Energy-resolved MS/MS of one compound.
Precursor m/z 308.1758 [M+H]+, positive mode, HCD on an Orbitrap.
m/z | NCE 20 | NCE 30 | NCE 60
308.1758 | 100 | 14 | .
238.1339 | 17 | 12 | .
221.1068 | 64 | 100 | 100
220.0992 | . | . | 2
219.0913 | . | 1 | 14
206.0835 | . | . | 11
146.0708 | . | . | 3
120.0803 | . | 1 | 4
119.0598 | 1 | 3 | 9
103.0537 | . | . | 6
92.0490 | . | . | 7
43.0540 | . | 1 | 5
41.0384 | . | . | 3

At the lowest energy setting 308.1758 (C19H22N3O+) is the base peak; at the highest, 221.1068 (C15H13N2+) is.
Key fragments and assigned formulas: 238.1339 C15H16N3+, 221.1068 C15H13N2+, 219.0913 C15H11N2+
Give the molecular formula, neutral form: C19H21N3O
Resolved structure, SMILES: CC(C)C(=O)NC(Cc1ccccc1)c1nc2ccccc2[nH]1
Identify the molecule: N-[1-(1H-benzimidazol-2-yl)-2-phenylethyl]-2-methylpropanamide
